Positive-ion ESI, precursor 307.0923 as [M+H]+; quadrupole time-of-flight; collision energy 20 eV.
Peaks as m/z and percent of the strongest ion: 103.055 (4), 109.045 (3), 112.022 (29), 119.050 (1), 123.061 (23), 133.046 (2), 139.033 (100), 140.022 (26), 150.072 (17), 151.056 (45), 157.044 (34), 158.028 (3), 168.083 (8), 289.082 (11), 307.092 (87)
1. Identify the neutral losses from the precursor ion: H2O (water) to 289.082
2. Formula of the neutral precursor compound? C15H15FN2O2S
3. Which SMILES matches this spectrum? Cc1nc(CC(=O)NC2(c3ccccc3F)COC2)cs1
4. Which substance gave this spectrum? N-[3-(2-fluorophenyl)oxetan-3-yl]-2-(2-methyl-1,3-thiazol-4-yl)acetamide
